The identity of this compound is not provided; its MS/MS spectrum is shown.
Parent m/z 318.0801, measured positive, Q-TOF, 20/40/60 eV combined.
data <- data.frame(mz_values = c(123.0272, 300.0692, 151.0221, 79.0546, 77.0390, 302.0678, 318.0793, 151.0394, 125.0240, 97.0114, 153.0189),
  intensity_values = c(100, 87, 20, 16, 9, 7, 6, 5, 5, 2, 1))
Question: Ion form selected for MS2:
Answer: [M+H]+
Question: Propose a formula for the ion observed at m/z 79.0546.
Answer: C6H7+
Question: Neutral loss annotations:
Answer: H2O (water) to 300.0692
Question: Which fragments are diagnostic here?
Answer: 77.0390 = phenyl
Question: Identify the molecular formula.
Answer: C16H15NO4S
Question: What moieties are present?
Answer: carboxylic acid, amide, methoxy, benzene ring, thiophene
Question: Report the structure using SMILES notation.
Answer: COc1cc(NC(=O)c2sccc2C2CC2)ccc1C(=O)O
Question: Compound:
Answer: 4-(3-cyclopropylthiophene-2-amido)-2-methoxybenzoic acid
